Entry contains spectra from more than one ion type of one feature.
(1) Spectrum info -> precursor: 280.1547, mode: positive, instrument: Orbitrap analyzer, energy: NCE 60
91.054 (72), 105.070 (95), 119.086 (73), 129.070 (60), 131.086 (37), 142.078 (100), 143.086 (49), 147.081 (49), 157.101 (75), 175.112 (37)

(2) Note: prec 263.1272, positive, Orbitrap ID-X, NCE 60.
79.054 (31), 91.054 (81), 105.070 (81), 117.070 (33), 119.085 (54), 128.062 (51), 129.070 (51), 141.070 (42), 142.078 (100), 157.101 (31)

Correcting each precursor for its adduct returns 262.1209 from 280.1547 as [M+NH4]+; 262.1199 from 263.1272 as [M+H]+.
formula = C15H18O4
fragments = from the [M+NH4]+ precursor, 157.101 C12H13+, 142.078 C11H10+, 119.086 C9H11+, 105.070 C8H9+, 91.054 C7H7+
class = Lipids and lipid-like molecules > Prenol lipids > Terpene lactones
np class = Terpenoids / Sesquiterpenoids / Guaiane sesquiterpenoids
smiles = C=C1C(=O)OC2C1CCC(C)=C1CCC(=O)OC12C
name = Psilostachyin B
main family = Asteraceae
